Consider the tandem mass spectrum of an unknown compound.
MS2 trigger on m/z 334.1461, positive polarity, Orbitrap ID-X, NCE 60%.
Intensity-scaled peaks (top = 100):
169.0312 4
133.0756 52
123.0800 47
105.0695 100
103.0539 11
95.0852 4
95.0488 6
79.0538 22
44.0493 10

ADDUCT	[M+H]+
FORMULA	C18H23NO3S
SMILES	Cc1cc(C)cc(OCCNS(=O)(=O)c2ccc(C)c(C)c2)c1
